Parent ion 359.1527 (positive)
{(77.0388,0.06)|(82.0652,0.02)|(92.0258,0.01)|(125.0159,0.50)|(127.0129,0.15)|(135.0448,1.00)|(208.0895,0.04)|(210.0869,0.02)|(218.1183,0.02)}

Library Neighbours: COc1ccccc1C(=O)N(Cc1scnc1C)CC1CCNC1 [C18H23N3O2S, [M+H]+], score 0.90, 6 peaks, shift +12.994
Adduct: [M+H]+
Candidate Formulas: C20H23ClN2O2 (+1.7 ppm), C12H20FN8O2P (+6.5 ppm), C14H22N4O7 (-9.6 ppm); 77 CHNOPSFCl formulas within 10 ppm
Formula: C20H23ClN2O2
Fragments: 208.0895 C12H15ClN+, 135.0448 C8H7O2+, 125.0159 C7H6Cl+, 77.0388 C6H5+
Diagnostic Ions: 135.0448 = methylenedioxybenzyl or methoxybenzoyl; 125.0159 = chlorobenzyl; 77.0388 = phenyl
Smiles: COc1ccccc1C(=O)NC1CCN(Cc2ccc(Cl)cc2)CC1
Instrument: Bruker timsTOF Pro 2
Collision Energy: 40 eV
Ccs: 188.0
